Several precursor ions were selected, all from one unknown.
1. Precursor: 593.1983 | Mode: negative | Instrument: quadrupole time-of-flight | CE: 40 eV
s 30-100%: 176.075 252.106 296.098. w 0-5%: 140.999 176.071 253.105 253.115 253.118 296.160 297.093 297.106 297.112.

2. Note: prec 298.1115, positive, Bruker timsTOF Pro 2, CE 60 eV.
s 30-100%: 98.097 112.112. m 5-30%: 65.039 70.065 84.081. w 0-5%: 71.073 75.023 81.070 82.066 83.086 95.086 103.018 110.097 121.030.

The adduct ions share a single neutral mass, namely 297.1028 from 593.1983 as [2M-H]-, 297.1042 from 298.1115 as [M+H]+.
Formula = C14H19NO4S
Fragments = from the [M+H]+ precursor, 112.112 C7H14N+, 98.097 C6H12N+, 84.081 C5H10N+, 70.065 C4H8N+, 65.039 C5H5+
Smiles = CC1CC(C)CN(S(=O)(=O)c2cccc(C(=O)O)c2)C1
